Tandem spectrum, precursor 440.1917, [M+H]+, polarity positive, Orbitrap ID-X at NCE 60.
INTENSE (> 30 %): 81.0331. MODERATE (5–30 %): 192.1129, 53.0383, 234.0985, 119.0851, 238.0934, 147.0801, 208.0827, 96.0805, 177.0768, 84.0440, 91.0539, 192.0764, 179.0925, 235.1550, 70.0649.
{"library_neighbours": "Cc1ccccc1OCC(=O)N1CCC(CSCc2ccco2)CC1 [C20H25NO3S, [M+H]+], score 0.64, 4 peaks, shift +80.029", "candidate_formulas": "C23H26FN5OS (+0.5 ppm), C22H25N5O5 (-2.6 ppm), C24H27FN3O2P (+4.4 ppm); 79 CHNOPSFCl formulas within 5 ppm", "formula": "C22H25N5O5", "fragments": "238.0934 C9H12N5O3+; 234.0985 C10H12N5O2+; 208.0827 C8H10N5O2+; 177.0768 C8H9N4O+; 147.0801 C10H11O+; 119.0851 C9H11+; 81.0331 C5H5O+; 53.0383 C4H5+", "smiles": "Cc1ccccc1OCC(O)Cn1c(NCc2ccco2)nc2c1c(=O)n(C)c(=O)n2C"}
